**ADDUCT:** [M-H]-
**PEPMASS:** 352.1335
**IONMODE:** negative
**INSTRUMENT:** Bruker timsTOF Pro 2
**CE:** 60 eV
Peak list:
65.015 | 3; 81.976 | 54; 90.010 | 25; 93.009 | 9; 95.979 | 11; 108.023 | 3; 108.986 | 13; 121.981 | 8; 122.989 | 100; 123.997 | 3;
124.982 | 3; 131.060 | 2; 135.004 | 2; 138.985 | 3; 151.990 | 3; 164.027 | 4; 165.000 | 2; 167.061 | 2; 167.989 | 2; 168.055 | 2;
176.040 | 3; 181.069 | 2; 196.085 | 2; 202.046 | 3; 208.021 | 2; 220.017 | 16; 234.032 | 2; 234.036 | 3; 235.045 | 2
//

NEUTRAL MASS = 353.1409
PRECURSOR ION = C16H22N3O4S-
FRAGMENTS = 220.017 C9H6N3O2S-; 108.986 C4HN2S-; 81.976 C3NS-
FORMULA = C16H23N3O4S
RDBE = 7
GROUPS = amide; methoxy; carbamate; thiazole
SMILES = CCOC(=O)Nc1scnc1C(=O)NC1C(C)C(OC)C12CCC2
